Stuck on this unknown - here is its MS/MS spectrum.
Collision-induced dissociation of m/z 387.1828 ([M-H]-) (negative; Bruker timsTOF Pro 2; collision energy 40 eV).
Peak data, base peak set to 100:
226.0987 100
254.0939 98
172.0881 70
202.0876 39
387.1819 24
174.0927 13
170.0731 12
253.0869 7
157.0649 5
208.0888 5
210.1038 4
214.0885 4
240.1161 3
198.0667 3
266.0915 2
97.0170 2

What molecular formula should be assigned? C23H24N4O2. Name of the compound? N-[3-(1-methyl-1H-imidazol-2-yl)phenyl]-5-oxo-1-(1-phenylethyl)pyrrolidine-3-carboxamide. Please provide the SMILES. CC(c1ccccc1)N1CC(C(=O)Nc2cccc(-c3nccn3C)c2)CC1=O.
